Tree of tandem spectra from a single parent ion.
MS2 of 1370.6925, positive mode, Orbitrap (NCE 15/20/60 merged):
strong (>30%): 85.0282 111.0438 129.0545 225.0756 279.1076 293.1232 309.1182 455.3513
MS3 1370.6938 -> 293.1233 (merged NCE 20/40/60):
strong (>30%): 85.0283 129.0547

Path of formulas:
C64H108NO30+ -(C52H87NO22)-> C12H21O8+
Adduct: [M+NH4]+. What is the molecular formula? C64H104O30. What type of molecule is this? Terpene glycosides. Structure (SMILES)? CC1OC(OC2C(OC3CCC4(C)C(CCC5(C)C4CC=C4C6CC(C)(C)CCC6(C(=O)OC6OCC(O)C(O)C6OC6OC(C)C(OC7OC(CO)C(O)C(O)C7O)C(O)C6O)C(O)CC45C)C3(C)C)OC(CO)C(OC3OCC(O)C(O)C3O)C2O)C(O)C(O)C1O. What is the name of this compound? Helianthoside 2.
